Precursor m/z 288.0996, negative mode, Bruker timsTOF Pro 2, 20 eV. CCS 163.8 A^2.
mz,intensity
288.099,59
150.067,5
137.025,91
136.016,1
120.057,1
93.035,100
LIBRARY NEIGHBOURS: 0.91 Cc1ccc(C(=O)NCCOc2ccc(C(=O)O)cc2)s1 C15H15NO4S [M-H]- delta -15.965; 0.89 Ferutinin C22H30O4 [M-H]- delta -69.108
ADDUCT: [M-H]-
CANDIDATE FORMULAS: C14H15N3O4 (+2.1 ppm), C11H22ClF2NOS (-3.4 ppm), C8H16N7O3P (+5.7 ppm), C8H20ClN3O6 (+9.7 ppm); 33 CHNOPSFCl formulas within 10 ppm
FORMULA: C14H15N3O4
SMILES: Cn1cc(C(=O)NCCOc2ccc(C(=O)O)cc2)cn1
